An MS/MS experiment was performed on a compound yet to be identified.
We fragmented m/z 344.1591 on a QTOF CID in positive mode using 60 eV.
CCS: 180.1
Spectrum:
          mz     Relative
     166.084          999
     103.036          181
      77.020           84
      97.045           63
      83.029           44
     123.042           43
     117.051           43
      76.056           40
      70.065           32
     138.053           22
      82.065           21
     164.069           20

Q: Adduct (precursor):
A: [M+H]+
Q: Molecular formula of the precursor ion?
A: C16H21F3N3O2+
Q: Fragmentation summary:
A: 166.084 C7H11F3N+, 103.036 C5H5F2+, 97.045 C6H6F+, 83.029 C5H4F+, 77.020 C3H3F2+
Q: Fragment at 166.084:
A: C7H11F3N+
Q: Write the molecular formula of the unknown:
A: C16H20F3N3O2
Q: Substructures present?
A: amide, tertiary amine, benzene ring, piperidine, trifluoromethyl
Q: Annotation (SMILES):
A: CNC(=O)c1cccc(NC(=O)CN2CCCC(C(F)(F)F)C2)c1
Q: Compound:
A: N-methyl-3-{2-[3-(trifluoromethyl)piperidin-1-yl]acetamido}benzamide
